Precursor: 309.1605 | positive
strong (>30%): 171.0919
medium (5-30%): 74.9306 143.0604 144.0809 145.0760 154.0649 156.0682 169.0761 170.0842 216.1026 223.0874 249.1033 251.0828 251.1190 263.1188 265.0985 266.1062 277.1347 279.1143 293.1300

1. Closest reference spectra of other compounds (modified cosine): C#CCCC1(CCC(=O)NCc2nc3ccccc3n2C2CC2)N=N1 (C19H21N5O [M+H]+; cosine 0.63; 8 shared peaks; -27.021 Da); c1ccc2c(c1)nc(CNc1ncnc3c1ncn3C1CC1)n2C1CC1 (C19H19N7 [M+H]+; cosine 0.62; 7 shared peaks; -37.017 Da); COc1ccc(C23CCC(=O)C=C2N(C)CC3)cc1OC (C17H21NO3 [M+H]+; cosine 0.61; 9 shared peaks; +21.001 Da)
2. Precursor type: [M+H]+
3. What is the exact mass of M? 308.1525
4. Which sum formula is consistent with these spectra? C19H20N2O2
5. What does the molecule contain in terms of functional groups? methoxy, benzene ring, pyridine
6. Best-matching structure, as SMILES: COc1ccc(C=C2CCCN=C2c2cccnc2)c(OC)c1
7. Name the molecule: Gts-21
8. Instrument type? Orbitrap ID-X
9. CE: NCE 60
